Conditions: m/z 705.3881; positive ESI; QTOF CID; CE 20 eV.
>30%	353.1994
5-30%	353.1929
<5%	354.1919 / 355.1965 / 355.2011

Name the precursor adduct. [2M+H]+. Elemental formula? C20H24N4O2.
